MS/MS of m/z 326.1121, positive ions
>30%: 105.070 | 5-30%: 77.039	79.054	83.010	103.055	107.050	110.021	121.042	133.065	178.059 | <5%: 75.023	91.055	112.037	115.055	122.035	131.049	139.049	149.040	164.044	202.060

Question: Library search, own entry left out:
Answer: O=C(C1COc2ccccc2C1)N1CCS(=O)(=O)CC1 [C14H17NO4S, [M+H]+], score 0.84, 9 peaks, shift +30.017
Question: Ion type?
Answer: [M+H]+
Question: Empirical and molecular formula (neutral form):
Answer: C15H14F3N3O2
Question: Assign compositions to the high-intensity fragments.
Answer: 105.070 C8H9+, 103.055 C8H7+, 77.039 C6H5+
Question: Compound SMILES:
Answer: O=C(Nc1cnn(CC(F)(F)F)c1)C1COc2ccccc2C1
Question: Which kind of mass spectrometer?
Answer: Bruker timsTOF Pro 2
Question: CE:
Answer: 60 eV
Question: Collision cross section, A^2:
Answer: 173.5
